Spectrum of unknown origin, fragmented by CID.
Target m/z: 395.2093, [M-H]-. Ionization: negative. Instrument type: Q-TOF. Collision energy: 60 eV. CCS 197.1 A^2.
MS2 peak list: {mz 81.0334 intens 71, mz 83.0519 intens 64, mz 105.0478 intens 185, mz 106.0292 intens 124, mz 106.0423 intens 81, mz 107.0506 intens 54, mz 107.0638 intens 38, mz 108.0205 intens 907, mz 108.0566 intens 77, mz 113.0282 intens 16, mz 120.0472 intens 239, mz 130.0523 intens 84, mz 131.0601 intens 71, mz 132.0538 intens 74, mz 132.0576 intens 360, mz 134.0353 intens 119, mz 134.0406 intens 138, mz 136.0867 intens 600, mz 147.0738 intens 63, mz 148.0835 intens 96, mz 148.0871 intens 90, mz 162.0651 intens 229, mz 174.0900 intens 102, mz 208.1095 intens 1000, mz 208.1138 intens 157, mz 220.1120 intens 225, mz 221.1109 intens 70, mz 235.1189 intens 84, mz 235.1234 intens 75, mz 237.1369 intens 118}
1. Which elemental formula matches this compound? C22H28N4O3
2. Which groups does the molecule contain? amide; methoxy; benzene ring; piperidine; pyrazole
3. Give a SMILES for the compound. COCC(=O)Nc1c[nH]nc1C1CCCN(C(=O)c2ccc3c(c2)CCCC3)C1
